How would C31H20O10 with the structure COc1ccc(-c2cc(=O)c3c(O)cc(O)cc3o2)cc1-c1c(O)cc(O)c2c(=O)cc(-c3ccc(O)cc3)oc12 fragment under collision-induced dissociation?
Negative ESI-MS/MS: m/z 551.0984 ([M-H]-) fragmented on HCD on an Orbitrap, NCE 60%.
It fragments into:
374.042  1.00
401.030  0.66
151.003  0.59 [C7H3O4-]
367.060  0.51
117.034  0.44 [C8H5O-]
519.072  0.37 [C30H15O9-]
107.013  0.24
389.066  0.22
